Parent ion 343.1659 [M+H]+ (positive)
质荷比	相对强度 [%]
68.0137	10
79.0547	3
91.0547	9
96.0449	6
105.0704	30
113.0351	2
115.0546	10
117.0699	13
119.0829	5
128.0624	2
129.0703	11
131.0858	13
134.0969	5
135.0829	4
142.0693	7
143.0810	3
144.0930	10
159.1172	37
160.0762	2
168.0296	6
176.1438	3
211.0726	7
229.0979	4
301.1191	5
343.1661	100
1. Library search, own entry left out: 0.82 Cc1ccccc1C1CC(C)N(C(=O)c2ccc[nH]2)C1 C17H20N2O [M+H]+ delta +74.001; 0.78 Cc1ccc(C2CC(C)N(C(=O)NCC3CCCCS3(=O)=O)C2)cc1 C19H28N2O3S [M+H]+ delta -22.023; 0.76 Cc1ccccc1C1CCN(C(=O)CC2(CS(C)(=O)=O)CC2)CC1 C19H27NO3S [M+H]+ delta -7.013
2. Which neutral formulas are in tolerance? C19H22N2O4 (+1.9 ppm), C20H18N6 (-2.0 ppm), C9H21ClF2N10 (-6.1 ppm), C12H27FN4O2S2 (+7.8 ppm), C16H26N2O4S (-7.9 ppm); 56 CHNOPSFCl formulas within 10 ppm
3. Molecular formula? C19H22N2O4
4. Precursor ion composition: C19H23N2O4+
5. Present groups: ester; amide; benzene ring; pyrrolidine
6. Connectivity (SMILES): CCOC(=O)c1cc(C(=O)N2CC(c3ccc(C)cc3)CC2C)on1
7. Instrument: Bruker timsTOF Pro 2
8. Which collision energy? stepped 20/40/60 eV
9. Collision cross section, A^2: 190.8
